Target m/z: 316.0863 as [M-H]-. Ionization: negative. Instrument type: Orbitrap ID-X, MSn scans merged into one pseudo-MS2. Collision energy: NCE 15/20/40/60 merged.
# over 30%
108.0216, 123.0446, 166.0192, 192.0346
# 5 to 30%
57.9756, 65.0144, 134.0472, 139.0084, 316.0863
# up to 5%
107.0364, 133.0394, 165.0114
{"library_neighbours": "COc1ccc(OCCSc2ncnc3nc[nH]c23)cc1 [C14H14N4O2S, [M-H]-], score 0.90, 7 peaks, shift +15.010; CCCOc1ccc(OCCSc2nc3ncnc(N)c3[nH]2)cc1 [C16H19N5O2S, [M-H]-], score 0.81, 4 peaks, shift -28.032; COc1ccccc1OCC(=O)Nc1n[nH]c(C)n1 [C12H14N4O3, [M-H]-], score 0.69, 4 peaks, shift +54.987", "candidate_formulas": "C9H16ClN9S (-0.7 ppm), C9H15F4N5OS (+0.7 ppm), C14H15N5O2S (-3.4 ppm), C8H20ClN5O4S (+3.5 ppm), C8H14F3N5O5 (-3.6 ppm); 25 CHNOPSFCl formulas within 5 ppm", "formula": "C14H15N5O2S", "fragments": "192.0346 C7H6N5S-; 166.0192 C5H4N5S-; 134.0472 C5H4N5-; 123.0446 C7H7O2-; 108.0216 C6H4O2-", "class": "Organoheterocyclic compounds / Imidazopyrimidines", "smiles": "COc1ccccc1OCCSc1nc2ncnc(N)c2[nH]1", "name": "8-{[2-(2-methoxyphenoxy)ethyl]thio}-9H-purin-6-amine"}
